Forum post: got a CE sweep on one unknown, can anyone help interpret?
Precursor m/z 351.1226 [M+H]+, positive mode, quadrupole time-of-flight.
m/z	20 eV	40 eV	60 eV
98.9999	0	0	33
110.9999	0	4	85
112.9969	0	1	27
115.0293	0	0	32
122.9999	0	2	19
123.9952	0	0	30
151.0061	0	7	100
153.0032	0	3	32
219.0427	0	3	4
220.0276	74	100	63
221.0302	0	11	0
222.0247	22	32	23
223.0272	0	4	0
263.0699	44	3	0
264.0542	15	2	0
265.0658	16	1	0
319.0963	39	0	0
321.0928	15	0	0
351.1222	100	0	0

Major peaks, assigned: 319.0963 C15H16ClN4O2+; 264.0542 C12H11ClN3O2+; 263.0699 C12H12ClN4O+; 220.0276 C10H7ClN3O+; 110.9999 C6H4Cl+. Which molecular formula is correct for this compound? C16H19ClN4O3. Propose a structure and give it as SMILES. COCC1CN(C(=O)c2nn(-c3cccc(Cl)c3)nc2C)CCO1.
